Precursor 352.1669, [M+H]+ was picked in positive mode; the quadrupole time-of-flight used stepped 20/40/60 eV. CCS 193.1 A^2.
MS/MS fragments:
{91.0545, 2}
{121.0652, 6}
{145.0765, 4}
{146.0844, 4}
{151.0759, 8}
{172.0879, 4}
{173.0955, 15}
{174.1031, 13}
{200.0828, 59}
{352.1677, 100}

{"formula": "C20H21N3O3", "smiles": "COc1ccc(CC(=O)Nc2cccc(-c3nccn3C)c2)c(OC)c1"}
